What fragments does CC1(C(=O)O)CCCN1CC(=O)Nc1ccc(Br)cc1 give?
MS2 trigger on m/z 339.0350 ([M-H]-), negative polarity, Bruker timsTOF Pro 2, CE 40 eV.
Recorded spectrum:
169.961	1000 = C6H5BrN-
78.919	496 = Br-
295.045	331 = C13H16BrN2O-
267.015	294 = C11H12BrN2O-
293.030	282 = C13H14BrN2O-
140.071	239 = C7H10NO2-
226.982	118 = C8H8BrN2O-
96.046	55 = C5H6NO-
321.024	52 = C14H14BrN2O2-
195.941	30 = C7H3BrNO-
339.031	28
253.000	20 = C10H10BrN2O-
Collision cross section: 171.3
